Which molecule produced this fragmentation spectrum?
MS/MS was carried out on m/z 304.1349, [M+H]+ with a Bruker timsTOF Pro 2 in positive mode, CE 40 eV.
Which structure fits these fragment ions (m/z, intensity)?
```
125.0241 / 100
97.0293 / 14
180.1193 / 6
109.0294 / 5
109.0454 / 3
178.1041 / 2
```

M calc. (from [M+H]+): 304.1349 - 1.0073 = 303.1276 Da
Accurate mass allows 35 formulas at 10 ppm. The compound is C17H18FNO3 (+1.8 ppm, 9 rings plus double bonds).
Consistent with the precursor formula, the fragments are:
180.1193 C11H15FN+, loss of C6H4O3
125.0241 C6H5O3+, loss of C11H14FN
109.0454 C7H6F+, loss of C10H13NO3; fluorobenzyl
Substructure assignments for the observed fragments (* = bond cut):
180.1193 *N1CCC(Cc2ccc(F)cc2)C1
125.0241 *Cc1occc1C(=O)O
109.0454 *Cc1ccc(F)cc1
The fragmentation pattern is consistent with O=C(O)c1ccoc1CN1CCC(Cc2ccc(F)cc2)C1, formula C17H18FNO3.
